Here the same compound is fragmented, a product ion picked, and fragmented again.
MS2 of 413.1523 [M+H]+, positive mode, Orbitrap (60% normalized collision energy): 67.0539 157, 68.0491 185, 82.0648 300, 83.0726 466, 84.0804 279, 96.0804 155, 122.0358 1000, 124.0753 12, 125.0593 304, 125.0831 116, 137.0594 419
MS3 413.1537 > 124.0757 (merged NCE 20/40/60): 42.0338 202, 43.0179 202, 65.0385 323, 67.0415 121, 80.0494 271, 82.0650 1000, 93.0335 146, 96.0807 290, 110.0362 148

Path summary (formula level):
C22H25N2O4S+ -(C15H15NO3S)-> C7H10NO+
FORMULA: C22H24N2O4S
SMILES: COc1ccccc1OCC(=O)N1CCC(Oc2nc3c(C)cccc3s2)CC1
